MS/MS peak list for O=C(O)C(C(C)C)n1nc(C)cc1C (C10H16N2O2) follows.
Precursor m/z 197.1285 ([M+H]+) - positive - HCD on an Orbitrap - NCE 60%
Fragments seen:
45.0335 8
55.0543 100 C4H7+
56.0495 15
59.0492 18 C3H7O+
86.0036 6
95.0605 12 C5H7N2+
97.0762 65 C5H9N2+
151.1234 6 C9H15N2+
